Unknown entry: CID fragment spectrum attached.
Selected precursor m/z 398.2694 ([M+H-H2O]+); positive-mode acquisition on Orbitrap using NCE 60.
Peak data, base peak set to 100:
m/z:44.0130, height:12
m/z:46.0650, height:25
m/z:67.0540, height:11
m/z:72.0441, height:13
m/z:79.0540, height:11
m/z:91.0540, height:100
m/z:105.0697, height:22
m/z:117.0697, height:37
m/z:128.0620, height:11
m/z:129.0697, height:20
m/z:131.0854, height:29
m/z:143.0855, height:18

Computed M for [M+H-H2O]+: 398.2694 + 17.0033 = 415.2727
5 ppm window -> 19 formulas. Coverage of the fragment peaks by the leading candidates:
C18H37N7O2S -0.6 ppm, 100%
C25H37NO4 +1.0 ppm, 100%
C19H38N5O3P +3.5 ppm, 100%
C18H34FN7O3 +4.7 ppm, 100%
C23H34FN5O -4.9 ppm, 92%
Tie-break: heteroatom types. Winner C25H37NO4 (+1.0 ppm, RDBE 8); runner-up C18H37N7O2S needs more element kinds.
Identify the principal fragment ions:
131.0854 C10H11+, loss of C15H25NO3
117.0697 C9H9+, loss of C16H27NO3
105.0697 C8H9+, loss of C17H27NO3
91.0540 C7H7+, loss of C18H29NO3; benzyl/tropylium
46.0650 C2H8N+, loss of C23H28O3
Fragment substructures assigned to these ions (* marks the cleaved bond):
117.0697 *C(*)CCc1ccccc1
105.0697 *CCc1ccccc1
91.0540 *Cc1ccccc1
The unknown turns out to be Bimatoprost; its formula is C25H37NO4 and its SMILES is CCNC(=O)CCCC=CCC1C(O)CC(O)C1C=CC(O)CCc1ccccc1.
What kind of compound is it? Eicosanoids
